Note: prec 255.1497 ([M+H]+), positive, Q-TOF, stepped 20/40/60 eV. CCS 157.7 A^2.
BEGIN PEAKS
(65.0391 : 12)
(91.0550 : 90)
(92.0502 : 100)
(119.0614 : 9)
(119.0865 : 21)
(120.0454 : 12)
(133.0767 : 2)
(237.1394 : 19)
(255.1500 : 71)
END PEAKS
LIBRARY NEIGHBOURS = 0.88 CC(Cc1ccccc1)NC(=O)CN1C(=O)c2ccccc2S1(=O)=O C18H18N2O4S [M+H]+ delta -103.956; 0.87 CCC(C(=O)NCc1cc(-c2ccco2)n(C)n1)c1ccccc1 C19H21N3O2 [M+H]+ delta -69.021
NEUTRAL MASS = 254.1419
CANDIDATE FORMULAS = C16H18N2O (+2.0 ppm), C15H23ClO (-5.2 ppm), C10H20F2N2O3 (-7.0 ppm), C12H24ClFO2 (-9.7 ppm); 13 CHNOPSFCl formulas within 10 ppm
FORMULA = C16H18N2O
NEUTRAL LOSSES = H2O (water) to 237.1394
SMILES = Cc1cccc(C(=O)NCCCc2ccccc2)n1
